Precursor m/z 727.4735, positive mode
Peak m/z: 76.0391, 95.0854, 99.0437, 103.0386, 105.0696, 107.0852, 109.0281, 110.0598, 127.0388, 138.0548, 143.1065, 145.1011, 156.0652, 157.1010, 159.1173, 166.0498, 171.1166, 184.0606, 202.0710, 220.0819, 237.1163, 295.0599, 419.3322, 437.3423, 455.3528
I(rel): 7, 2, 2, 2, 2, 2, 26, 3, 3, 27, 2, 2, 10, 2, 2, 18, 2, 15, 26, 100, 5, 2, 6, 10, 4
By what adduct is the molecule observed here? [M+NH4]+
Monoisotopic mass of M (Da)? 709.4401
Neutral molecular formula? C38H63NO11
Pathway/superclass/class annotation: Terpenoids / Triterpenoids / Lanostane, Tirucallane and Euphane triterpenoids
Give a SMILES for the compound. CC(O)(CC(=O)NCC(=O)O)CC(=O)OC1C(O)CC2(C)C3=C(CCC2C1(C)C)C1(C)CCC(C(CO)CCC(O)C(C)(C)O)C1(C)C(O)C3
Compound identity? Fasciculic acid C
Reported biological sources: Hypholoma fasciculare
MS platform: Orbitrap ID-X
CE: merged NCE 20/30/60
